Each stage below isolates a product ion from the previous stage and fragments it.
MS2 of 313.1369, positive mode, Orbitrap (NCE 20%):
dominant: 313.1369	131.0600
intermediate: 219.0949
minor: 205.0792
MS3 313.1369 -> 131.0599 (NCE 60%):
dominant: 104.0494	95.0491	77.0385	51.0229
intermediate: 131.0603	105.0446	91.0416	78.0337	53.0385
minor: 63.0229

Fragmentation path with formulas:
C18H21N2OS+ -(C10H14OS)-> C8H7N2+
What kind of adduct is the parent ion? [M+H]+
What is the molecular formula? C18H20N2OS
Q: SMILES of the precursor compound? n1c(CSCCCOc2cccc(C)c2)[nH]c2ccccc12
